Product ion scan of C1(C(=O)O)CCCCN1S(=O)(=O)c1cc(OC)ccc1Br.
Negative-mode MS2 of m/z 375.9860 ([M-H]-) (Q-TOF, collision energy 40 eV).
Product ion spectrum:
78.9197 | 100; 142.8811 | 17; 248.9230 | 11.
CCS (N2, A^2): 169.3
